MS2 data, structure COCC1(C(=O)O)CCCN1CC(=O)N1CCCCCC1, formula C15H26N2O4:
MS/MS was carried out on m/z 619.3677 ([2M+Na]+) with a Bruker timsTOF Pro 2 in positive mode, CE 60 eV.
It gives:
**TALL, above 30% of base peak** 321.1792 [C15H26N2NaO4+]
**MEDIUM, 5-30%** 118.0632 [C6H9NNa+],119.0680,150.0925 [C9H12NO+],194.0801 [C10H12NO3+],245.1652,249.1586 [C14H21N2O2+]
**SHORT, below 5%** 261.1587 [C15H21N2O2+]
CCS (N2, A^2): 242.9
